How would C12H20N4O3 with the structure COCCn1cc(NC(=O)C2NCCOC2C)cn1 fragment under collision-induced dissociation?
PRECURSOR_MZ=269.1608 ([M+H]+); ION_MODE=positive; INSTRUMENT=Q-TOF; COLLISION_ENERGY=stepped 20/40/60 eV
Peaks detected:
large (30-100%) | 100.0758 [C5H10NO+] 142.0982 [C6H12N3O+]
medium (5-30%) | 269.1631 [C12H21N4O3+] 83.0598 [C4H7N2+] 82.0647 [C5H8N+] 72.0805 [C4H10N+]
small (0-5%) | 161.1043 80.0504 [C5H6N+] 136.0503 [C6H6N3O+]
